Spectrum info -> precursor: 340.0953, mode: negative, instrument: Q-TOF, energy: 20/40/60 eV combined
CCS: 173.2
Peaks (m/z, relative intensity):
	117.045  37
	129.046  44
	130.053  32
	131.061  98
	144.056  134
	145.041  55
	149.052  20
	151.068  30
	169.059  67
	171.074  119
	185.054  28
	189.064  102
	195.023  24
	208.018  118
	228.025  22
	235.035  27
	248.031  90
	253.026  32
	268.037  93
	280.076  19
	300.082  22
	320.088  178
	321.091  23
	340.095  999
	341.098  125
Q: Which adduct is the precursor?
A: [M-H]-
Q: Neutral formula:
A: C12H18F3N3O3S
Q: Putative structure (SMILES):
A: CCNc1ncc(S(=O)(=O)NC(CC)CO)cc1C(F)(F)F
